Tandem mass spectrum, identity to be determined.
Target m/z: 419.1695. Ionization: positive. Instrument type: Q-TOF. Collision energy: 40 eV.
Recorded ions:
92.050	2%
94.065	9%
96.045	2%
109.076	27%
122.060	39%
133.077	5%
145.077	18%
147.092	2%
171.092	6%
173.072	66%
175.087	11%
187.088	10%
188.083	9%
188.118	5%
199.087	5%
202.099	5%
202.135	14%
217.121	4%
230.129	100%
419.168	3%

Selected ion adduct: [M+H]+
Elemental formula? C21H21F3N4O2
Please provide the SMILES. CCN(CC(=O)Nc1ccccc1C(F)(F)F)Cc1cc(=O)n2cc(C)ccc2n1
